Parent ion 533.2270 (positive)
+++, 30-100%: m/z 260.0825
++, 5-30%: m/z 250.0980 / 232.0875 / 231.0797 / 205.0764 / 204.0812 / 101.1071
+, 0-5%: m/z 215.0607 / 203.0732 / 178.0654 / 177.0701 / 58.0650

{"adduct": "[M+H]+", "neutral_mass": "532.2198", "candidate_formulas": "C29H27F3N6O (-0.2 ppm), C16H34F6N8OS2 (-0.7 ppm), C22H42ClFN2O5S2 (-2.0 ppm), C18H35ClF6N6OS (+2.2 ppm), C25H29N10O2P (-2.9 ppm); 195 CHNOPSFCl formulas within 5 ppm", "formula": "C29H27F3N6O", "rdbe": "18", "groups": "amide; tertiary amine; benzene ring; pyridine; piperazine; pyrazole; trifluoromethyl", "smiles": "Cc1ccc(C(=O)Nc2ccc(CN3CCN(C)CC3)c(C(F)(F)F)c2)cc1C#Cc1cnc2[nH]ncc2c1", "instrument": "Orbitrap ID-X", "collision_energy": "60% (normalized)"}
